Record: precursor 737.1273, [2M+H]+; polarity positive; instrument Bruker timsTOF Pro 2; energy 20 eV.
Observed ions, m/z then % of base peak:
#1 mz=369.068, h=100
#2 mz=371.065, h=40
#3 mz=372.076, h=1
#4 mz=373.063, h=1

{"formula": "C16H17ClN2O4S"}
